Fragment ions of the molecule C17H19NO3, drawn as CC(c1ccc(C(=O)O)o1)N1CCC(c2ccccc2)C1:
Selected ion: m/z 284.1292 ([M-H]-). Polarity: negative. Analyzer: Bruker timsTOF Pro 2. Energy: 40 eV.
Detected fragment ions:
93.0324 9
95.0358 21
110.0611 52
122.0601 30
134.0608 42
136.0764 85
172.0765 100
201.1123 16
240.1396 54
